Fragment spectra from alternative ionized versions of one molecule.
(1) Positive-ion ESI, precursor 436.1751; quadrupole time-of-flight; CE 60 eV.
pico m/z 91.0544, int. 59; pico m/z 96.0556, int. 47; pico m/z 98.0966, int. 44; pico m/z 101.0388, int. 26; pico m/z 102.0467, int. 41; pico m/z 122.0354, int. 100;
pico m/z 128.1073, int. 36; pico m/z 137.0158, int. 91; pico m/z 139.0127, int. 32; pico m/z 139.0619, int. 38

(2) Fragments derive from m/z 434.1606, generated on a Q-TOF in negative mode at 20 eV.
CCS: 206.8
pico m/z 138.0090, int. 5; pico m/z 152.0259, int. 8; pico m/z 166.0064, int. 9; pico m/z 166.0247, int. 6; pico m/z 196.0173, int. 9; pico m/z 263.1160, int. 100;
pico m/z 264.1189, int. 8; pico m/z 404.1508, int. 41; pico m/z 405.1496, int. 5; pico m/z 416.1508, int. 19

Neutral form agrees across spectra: 435.1678 from 436.1751 as [M+H]+; 435.1679 from 434.1606 as [M-H]-.
Q: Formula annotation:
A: C20H26ClN5O4
Q: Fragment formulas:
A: from the [M+H]+ precursor, 137.0158 C8H6Cl+, 122.0354 C5H4N3O+, 98.0966 C6H12N+, 96.0556 C4H6N3+, 91.0544 C7H7+
Q: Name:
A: 1-[1-(4-chlorophenyl)-2-hydroxyethyl]-3-{1-[2-(2,6-dimethylmorpholin-4-yl)-2-oxoethyl]-1H-pyrazol-4-yl}urea
Q: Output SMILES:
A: c1(Cl)ccc(C(CO)NC(=O)Nc2cnn(CC(=O)N3CC(C)OC(C)C3)c2)cc1
